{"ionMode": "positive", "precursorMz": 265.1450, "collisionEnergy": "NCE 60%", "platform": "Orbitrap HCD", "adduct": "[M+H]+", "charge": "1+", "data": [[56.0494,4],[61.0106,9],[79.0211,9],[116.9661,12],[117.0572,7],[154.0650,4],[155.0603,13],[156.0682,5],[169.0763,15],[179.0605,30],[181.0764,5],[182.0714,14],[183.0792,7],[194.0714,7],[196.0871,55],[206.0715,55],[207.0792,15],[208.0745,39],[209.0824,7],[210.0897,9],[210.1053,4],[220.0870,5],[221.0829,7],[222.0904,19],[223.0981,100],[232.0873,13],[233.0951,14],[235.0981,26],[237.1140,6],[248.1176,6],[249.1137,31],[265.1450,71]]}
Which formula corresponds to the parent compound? C16H16N4. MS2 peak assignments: 223.0981 C13H11N4+, 206.0715 C13H8N3+, 196.0871 C12H10N3+. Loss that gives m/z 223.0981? C3H6. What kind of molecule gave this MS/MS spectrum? Organoheterocyclic compounds > Pyridines and derivatives > Bipyridines and oligopyridines. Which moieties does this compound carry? nitrile; pyridine. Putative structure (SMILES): CC1CCc2nc(N)c(C#N)c(-c3cccnc3)c2C1.
